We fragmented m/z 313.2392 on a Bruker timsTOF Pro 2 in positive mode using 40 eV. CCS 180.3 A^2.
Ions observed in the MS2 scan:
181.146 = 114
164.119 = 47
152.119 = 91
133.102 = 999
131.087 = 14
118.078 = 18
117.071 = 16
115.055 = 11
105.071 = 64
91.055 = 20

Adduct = [M+H]+
Neutral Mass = 312.2314
Precursor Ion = C19H29N4+
Fragments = 181.146 C9H17N4+, 164.119 C9H14N3+, 152.119 C8H14N3+, 133.102 C10H13+, 105.071 C8H9+
Diagnostic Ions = 91.055 = benzyl/tropylium
Formula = C19H28N4
Rdbe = 8
Groups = secondary amine, benzene ring
Smiles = Cc1cc(C)c(CNCCc2nnc3n2CCCCC3)c(C)c1
